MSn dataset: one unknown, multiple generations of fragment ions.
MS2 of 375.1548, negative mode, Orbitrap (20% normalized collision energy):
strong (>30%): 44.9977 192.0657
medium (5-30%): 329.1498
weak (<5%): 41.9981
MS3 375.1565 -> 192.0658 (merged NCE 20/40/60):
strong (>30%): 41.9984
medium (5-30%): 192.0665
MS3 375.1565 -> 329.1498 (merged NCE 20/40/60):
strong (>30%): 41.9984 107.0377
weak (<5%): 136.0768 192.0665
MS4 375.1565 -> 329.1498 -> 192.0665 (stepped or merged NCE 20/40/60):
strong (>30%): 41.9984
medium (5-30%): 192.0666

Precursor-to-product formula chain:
C19H23N2O6- -(C9H13NO3)-> C10H10NO3-
C19H23N2O6- -(CH2O2)-> C18H21N2O4- -(C8H11NO)-> C10H10NO3-
Q: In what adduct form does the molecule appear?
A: [M+HCOO]-
Q: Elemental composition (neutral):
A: C18H22N2O4
Q: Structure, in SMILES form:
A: CCOc1ccc(NC(=O)NCC2(O)CCCc3occc32)cc1
